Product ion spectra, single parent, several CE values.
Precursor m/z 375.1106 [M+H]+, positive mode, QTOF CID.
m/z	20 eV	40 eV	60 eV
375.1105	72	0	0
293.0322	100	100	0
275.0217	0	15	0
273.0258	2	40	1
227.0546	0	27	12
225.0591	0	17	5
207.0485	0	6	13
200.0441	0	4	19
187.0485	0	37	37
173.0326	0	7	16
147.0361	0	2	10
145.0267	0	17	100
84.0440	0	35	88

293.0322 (C9H8F3N4O2S+) rules the low-energy spectrum, and 145.0267 (C7H4F3+) rules the high-energy one.
Q: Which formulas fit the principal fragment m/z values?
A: 293.0322 C9H8F3N4O2S+, 275.0217 C9H6F3N4OS+, 273.0258 C9H7F2N4O2S+, 145.0267 C7H4F3+
Q: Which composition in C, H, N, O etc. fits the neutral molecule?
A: C15H17F3N4O2S
Q: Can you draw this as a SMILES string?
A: O=S(=O)(Nc1ncn(C2CCCCC2)n1)c1cccc(C(F)(F)F)c1
